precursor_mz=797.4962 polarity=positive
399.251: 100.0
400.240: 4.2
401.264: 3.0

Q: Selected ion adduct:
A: [2M+H]+
Q: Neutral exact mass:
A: 398.2430
Q: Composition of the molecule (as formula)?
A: C21H30N6O2
Q: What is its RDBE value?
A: 10
Q: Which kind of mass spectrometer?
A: Bruker timsTOF Pro 2
Q: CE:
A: 40 eV
